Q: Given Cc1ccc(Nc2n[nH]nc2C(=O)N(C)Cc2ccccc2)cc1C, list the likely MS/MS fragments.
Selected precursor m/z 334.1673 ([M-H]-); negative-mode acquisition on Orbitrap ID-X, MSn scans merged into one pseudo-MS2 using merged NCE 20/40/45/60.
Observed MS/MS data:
41.0144	15
120.0817	10
130.0538	2
130.0662	9
143.0616	6
144.0694	15
145.0770	100
184.0640	10
185.0718	16
334.1673	59
